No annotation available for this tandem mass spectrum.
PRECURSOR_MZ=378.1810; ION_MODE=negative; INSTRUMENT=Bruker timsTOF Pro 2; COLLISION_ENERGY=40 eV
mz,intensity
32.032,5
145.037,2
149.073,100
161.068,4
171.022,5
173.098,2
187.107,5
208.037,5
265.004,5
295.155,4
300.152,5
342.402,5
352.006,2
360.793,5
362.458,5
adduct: [M-H]-
formula: C22H25N3O3
groups: amide, benzene ring, piperidine
smiles: Cc1ccc(C(N)=O)cc1NC(=O)C1CCCN(C(=O)Cc2ccccc2)C1
